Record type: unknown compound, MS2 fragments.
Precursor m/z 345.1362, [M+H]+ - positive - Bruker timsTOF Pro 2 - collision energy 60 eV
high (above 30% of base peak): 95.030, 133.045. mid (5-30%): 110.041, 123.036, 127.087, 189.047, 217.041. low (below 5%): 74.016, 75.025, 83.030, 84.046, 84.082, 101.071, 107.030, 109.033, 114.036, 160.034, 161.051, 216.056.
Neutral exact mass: 344.1285. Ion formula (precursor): C17H18FN4O3+. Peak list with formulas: 217.041 C11H6FN2O2+, 189.047 C10H6FN2O+, 161.051 C9H6FN2+, 127.087 C6H11N2O+, 95.030 C6H4F+, 84.082 C5H10N+. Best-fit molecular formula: C17H17FN4O3. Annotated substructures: amide; lactam; benzene ring; aryl fluoride. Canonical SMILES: CC1C(=O)NCCCN1C(=O)c1ccc(=O)n(-c2ccc(F)cc2)n1.
